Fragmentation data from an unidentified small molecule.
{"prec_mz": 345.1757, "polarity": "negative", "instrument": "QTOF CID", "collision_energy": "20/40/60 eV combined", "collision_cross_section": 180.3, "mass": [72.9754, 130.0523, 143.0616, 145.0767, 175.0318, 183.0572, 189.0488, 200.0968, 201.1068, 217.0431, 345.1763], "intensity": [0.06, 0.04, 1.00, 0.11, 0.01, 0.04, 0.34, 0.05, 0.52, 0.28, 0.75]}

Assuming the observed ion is [M-H]-, M is 345.1757 + 1.0073 = 346.1830 Da.
Mass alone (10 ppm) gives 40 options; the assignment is C18H26N4OS, error +0.7 ppm, RDBE 8.
The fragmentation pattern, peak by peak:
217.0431 C11H9N2OS-, loss of C7H16N2
201.1068 C9H17N2OS-, loss of C9H8N2
189.0488 C10H9N2S-, loss of C8H16N2O
145.0767 C9H9N2-, loss of C9H16N2OS
143.0616 C9H7N2-, loss of C9H18N2OS
130.0523 C8H6N2-, loss of C10H19N2OS
72.9754 C2HOS-, loss of C16H24N4
Fragmentation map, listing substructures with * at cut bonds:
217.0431 *C(=O)CSC(C)c1nc2ccccc2[nH]1
201.1068 *SCC(=O)N1CCCN(CC)CC1
189.0488 *CSC(C)c1nc2ccccc2[nH]1
145.0767 *C(C)c1nc2ccccc2[nH]1
The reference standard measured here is 2-{[1-(1H-1,3-benzodiazol-2-yl)ethyl]sulfanyl}-1-(4-ethyl-1,4-diazepan-1-yl)ethan-1-one, C18H26N4OS, CCN1CCCN(C(=O)CSC(C)c2nc3ccccc3[nH]2)CC1.
